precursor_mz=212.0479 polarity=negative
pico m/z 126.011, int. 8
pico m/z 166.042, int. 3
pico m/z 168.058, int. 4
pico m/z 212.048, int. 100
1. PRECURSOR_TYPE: [M-H]-
2. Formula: C10H12ClNO2
3. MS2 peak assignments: 168.058 C9H11ClN-, 126.011 C6H5ClN-
4. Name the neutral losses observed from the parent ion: CO2 (carbon dioxide) to 168.058
5. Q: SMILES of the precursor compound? CC(C)(Nc1ccc(Cl)cc1)C(=O)O
6. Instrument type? Orbitrap ID-X
7. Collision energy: NCE 20
